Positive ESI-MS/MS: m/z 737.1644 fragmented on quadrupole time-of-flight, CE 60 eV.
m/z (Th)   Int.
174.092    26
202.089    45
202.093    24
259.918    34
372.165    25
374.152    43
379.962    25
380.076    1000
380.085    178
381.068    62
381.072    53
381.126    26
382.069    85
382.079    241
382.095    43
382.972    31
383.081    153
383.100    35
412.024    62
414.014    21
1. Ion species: [2M+Na]+
2. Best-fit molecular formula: C18H16ClN3O3
3. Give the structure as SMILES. COc1ccc(-c2nc(CCNC(=O)c3ccc(Cl)cn3)co2)cc1
